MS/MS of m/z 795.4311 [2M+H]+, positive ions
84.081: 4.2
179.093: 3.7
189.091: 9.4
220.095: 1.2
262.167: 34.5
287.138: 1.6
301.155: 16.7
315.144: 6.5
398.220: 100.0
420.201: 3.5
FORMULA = C21H27N5O3
PRECURSOR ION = C42H55N10O6+
FRAGMENTS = 398.220 C21H28N5O3+, 315.144 C16H19N4O3+, 262.167 C13H20N5O+, 189.091 C12H13O2+, 84.081 C5H10N+
SMILES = Cc1c(C(=O)N2CCCC2c2ccc3c(c2)OCCO3)nnn1C1CCNCC1
INSTRUMENT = Bruker timsTOF Pro 2
COLLISION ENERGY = 40 eV
CCS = 280.8
